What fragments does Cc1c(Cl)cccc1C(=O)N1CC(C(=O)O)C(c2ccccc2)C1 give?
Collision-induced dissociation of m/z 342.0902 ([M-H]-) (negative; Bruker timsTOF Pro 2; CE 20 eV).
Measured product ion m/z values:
>30%: m/z 117.0716 [C9H9-], 168.0223 [C8H7ClNO-], 342.0919 [C19H17ClNO3-]
5-30%: m/z 298.1014 [C18H17ClNO-]
